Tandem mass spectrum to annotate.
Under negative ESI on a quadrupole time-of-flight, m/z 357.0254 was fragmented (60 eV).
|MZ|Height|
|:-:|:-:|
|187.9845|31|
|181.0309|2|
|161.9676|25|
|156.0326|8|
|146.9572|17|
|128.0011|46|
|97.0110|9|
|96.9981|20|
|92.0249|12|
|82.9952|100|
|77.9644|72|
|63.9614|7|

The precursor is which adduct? [M-H]-
Neutral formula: C13H15ClN4O2S2
Can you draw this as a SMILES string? O=S(=O)(NC1CCN(c2ncc(Cl)cn2)CC1)c1cccs1
Name: N-[1-(5-chloropyrimidin-2-yl)piperidin-4-yl]thiophene-2-sulfonamide
